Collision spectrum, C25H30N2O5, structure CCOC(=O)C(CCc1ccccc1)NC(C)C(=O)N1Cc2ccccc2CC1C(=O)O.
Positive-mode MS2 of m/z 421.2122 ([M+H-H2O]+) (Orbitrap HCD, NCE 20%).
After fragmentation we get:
117.0694|44 [C9H9+], 188.1064|3 [C12H14NO+], 231.1124|100 [C13H15N2O2+], 319.1808|3 [C21H23N2O+], 347.1758|4 [C22H23N2O2+], 375.1702|11 [C23H23N2O3+]
